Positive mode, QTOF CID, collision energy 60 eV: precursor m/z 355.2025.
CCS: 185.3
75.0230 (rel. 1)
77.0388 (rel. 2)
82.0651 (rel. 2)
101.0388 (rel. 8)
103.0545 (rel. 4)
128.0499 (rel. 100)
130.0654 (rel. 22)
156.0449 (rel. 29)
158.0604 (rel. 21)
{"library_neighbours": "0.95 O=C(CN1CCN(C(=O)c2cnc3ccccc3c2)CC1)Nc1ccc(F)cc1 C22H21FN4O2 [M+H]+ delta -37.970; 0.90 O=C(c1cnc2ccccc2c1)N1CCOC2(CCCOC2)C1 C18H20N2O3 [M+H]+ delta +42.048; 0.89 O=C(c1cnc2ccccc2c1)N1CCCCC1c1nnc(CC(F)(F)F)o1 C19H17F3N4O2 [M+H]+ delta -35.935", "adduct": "[M+H]+", "candidate_formulas": "C13H28ClFN6O2 (+1.7 ppm), C21H26N2O3 (+2.5 ppm), C21H26F4 (-5.2 ppm), C17H32ClFO4 (-5.9 ppm), C16H26F4N2O2 (+6.2 ppm); 43 CHNOPSFCl formulas within 10 ppm", "formula": "C21H26N2O3", "smiles": "O=C(c1cnc2ccccc2c1)N1CCC(OCC2CCCCO2)CC1"}
